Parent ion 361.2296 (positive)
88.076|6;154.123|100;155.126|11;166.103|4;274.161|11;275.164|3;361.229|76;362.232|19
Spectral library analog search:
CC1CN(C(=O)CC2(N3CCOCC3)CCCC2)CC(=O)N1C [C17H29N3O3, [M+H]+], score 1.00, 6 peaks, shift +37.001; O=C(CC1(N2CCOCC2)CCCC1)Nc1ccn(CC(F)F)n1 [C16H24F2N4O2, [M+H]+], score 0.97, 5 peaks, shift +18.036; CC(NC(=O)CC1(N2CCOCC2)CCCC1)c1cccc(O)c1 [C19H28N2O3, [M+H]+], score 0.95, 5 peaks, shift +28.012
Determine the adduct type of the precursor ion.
[M+H]+
Neutral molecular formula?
C21H29FN2O2
2D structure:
O=C(CC1(N2CCOCC2)CCCC1)NCC1(c2cccc(F)c2)CC1
Instrument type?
Bruker timsTOF Pro 2
Which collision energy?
20 eV
Collision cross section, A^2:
184.5
